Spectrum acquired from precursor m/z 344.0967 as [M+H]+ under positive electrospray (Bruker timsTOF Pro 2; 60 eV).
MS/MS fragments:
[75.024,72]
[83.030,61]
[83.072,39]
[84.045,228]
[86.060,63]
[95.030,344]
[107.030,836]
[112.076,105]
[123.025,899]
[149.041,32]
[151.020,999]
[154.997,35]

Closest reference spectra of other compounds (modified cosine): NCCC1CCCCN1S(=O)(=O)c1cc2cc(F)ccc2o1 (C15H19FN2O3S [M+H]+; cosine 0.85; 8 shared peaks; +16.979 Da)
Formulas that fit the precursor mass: C15H18FNO5S (+1.3 ppm), C7H18Cl2F3N7O (-2.3 ppm), C9H19FN5O4PS (+4.3 ppm); 83 CHNOPSFCl formulas within 10 ppm
MolecularFormula: C15H18FNO5S
Candidate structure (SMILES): COCCC1COCCN1S(=O)(=O)c1cc2cc(F)ccc2o1
